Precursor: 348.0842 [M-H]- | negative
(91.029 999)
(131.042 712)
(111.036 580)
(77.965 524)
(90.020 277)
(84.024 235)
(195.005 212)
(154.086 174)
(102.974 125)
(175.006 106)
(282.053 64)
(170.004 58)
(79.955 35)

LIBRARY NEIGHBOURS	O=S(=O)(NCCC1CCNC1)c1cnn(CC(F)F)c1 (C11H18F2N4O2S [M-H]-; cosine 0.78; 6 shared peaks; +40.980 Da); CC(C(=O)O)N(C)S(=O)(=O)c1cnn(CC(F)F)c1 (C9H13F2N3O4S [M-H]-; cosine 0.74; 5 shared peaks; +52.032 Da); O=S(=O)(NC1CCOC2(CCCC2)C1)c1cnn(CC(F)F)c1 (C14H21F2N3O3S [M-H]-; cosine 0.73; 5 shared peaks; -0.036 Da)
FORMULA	C13H17F2N3O4S
FRAGMENTS	195.005 C5H5F2N2O2S-; 131.042 C5H5F2N2-; 111.036 C5H4FN2-; 91.029 C5H3N2-; 77.965 NO2S-
GROUPS	carboxylic acid; sulfonamide; piperidine; pyrazole
SMILES	C1(C(=O)O)CC12CCN(S(=O)(=O)c1cnn(CC(F)F)c1)CC2
INSTRUMENT	Bruker timsTOF Pro 2
COLLISION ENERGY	60 eV
CCS	188.8
